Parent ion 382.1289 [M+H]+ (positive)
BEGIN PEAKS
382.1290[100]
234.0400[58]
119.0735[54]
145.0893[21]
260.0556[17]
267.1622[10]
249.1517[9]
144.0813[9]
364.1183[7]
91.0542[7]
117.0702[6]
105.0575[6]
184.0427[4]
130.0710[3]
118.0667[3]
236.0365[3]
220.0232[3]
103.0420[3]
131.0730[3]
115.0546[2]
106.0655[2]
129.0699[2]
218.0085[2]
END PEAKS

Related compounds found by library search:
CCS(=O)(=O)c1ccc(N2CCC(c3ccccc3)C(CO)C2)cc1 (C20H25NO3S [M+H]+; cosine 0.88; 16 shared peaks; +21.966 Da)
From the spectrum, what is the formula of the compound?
C19H21F2NO3S
Precursor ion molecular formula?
C19H22F2NO3S+
MS2 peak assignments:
267.1622 C18H21NO+, 260.0556 C11H12F2NO2S+, 234.0400 C9H10F2NO2S+, 144.0813 C10H10N+, 119.0735 C8H9N+
Are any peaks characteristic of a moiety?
91.0542 = benzyl/tropylium
Enter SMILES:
O=S(=O)(c1ccc(N2CCC(c3ccccc3)C(CO)C2)cc1)C(F)F
Which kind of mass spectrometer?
Bruker timsTOF Pro 2
Collision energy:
stepped 20/40/60 eV
CCS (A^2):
192.2
